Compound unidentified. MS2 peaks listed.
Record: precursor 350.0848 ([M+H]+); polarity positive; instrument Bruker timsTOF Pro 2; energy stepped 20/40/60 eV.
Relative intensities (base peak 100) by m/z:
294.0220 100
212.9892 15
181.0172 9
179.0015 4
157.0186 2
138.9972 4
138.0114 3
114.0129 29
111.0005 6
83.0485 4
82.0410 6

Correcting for [M+H]+, the parent compound comes out at 350.0848 - 1.0073 = 349.0775 Da.
101 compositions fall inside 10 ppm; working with C15H16ClN5OS (+3.2 ppm; RDBE 10).
MS2 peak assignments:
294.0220 C11H9ClN5OS+, loss of butene (C4H8)
212.9892 C8H6ClN2OS+, loss of C7H11N3
114.0129 C3H4N3S+, loss of C12H13ClN2O
82.0410 C3H4N3+, loss of C12H13ClN2OS
We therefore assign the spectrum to CC(C)(C)n1ncnc1CSc1nnc(-c2cccc(Cl)c2)o1, a compound of formula C15H16ClN5OS.
